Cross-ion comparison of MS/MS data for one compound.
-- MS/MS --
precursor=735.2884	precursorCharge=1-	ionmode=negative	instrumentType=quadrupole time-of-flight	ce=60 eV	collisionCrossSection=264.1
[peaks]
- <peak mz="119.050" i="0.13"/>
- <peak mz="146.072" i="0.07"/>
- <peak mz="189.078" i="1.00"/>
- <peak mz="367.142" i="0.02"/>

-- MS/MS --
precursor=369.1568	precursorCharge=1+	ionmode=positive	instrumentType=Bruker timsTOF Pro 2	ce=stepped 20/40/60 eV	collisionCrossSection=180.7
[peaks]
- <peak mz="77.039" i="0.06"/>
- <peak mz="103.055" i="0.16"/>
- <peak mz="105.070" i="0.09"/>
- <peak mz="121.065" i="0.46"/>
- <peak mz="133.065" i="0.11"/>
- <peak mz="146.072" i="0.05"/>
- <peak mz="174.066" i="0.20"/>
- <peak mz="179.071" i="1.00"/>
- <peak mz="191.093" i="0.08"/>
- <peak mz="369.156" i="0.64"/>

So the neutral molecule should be 368.1478 from 735.2884 as [2M-H]-; 368.1495 from 369.1568 as [M+H]+.
1. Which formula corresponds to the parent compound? C19H20N4O4
2. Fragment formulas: from the [M+H]+ precursor, 179.071 C10H11O3+, 174.066 C9H8N3O+, 133.065 C9H9O+, 121.065 C8H9O+, 103.055 C8H7+
3. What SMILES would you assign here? O(CC(=O)O)c1ccc(C(C)NC(=O)c2cnc3cc(C)nn3c2C)cc1
